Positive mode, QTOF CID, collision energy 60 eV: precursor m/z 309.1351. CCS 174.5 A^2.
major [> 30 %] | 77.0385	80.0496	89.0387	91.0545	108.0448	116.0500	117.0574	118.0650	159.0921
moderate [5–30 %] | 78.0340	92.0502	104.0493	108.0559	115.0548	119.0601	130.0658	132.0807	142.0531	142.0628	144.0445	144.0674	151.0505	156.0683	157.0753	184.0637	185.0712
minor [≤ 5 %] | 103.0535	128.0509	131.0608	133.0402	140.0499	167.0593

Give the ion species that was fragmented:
[M+H]+
What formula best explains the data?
C17H16N4O2
Structure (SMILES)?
C(NC(=O)c1cc(C)n(-c2ccccc2)n1)c1ccc(O)nc1
